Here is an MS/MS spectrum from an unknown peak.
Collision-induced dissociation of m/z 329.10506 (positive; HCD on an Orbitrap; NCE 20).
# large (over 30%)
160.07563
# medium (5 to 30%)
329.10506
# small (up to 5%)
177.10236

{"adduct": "[M+H]+", "formula": "C18H17ClN2O2", "smiles": "c1cccc(N2CC(NC(=O)Cc3ccc(Cl)cc3)CC2=O)c1"}
